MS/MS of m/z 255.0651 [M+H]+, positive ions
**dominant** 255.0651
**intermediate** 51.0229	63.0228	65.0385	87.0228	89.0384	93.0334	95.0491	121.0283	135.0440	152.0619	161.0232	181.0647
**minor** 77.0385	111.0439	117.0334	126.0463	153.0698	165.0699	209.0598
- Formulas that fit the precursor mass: C15H10O4 (-0.3 ppm), C13H12F2OS (+0.5 ppm), C7H12ClFN4O3 (-1.5 ppm), C10H13F3O2S (-4.0 ppm); 16 CHNOPSFCl formulas within 5 ppm
- Suggest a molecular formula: C15H10O4
- Which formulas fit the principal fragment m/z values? 95.0491 C6H7O+; 93.0334 C6H5O+; 77.0385 C6H5+; 65.0385 C5H5+; 63.0228 C5H3+
- Marker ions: 77.0385 = phenyl
- Chemical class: Flavonoids
- Structure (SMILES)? O=c1cc(-c2ccc(O)c(O)c2)oc2ccccc12
- Name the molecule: 3',4'-Dihydroxyflavone
- MS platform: Orbitrap ID-X, MSn scans merged into one pseudo-MS2
- CE: NCE 20/40/60 merged
